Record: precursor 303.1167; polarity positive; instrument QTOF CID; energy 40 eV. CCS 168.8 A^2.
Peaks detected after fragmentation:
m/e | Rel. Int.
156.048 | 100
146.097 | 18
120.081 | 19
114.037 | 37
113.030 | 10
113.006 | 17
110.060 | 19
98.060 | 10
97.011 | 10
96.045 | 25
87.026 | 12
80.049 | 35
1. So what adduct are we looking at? [M+H]+
2. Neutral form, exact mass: 302.1089
3. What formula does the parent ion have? C16H19N2O2S+
4. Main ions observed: 156.048 C7H10NOS+; 114.037 C5H8NS+; 80.049 C5H6N+
5. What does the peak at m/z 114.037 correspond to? C5H8NS+
6. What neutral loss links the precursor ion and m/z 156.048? C9H9NO
7. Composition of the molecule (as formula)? C16H18N2O2S
8. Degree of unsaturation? 9
9. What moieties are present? amide, thioether, benzene ring
10. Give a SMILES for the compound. Cc1cc(CSC(C)C(=O)N2CCc3ccccc32)no1
